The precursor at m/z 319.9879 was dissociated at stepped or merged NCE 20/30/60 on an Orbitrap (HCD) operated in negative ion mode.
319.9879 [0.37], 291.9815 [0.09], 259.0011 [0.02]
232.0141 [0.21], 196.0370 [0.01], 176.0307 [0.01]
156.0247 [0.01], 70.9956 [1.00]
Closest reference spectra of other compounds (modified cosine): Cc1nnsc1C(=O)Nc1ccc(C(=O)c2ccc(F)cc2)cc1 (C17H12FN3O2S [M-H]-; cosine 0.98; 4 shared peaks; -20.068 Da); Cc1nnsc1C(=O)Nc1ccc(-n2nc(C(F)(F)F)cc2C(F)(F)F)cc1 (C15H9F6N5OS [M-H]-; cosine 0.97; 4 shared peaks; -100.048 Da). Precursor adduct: [M-H]-. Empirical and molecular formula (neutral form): C11H7ClF3N3OS. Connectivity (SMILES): Cc1nnsc1C(=O)Nc1cc(C(F)(F)F)ccc1Cl.
